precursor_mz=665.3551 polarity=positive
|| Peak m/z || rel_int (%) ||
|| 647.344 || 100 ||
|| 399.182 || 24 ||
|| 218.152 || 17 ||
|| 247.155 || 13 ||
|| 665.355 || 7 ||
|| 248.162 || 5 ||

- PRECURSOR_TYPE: [M+H]+
- Anyone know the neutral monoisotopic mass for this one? 664.3486
- Candidate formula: C37H44N8O4
- Structural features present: lactam, alcohol, tertiary amine, pyridine, piperazine
- Structural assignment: CC1CN(C2COC2)CCN1c1ccc(Nc2cc(-c3ccnc(N4CCn5c(cc6c5CC(C)(C)C6)C4=O)c3CO)cn(C)c2=O)nc1
- Compound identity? Fenebrutinib
- MS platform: Orbitrap ID-X
- Collision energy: 30% (normalized)
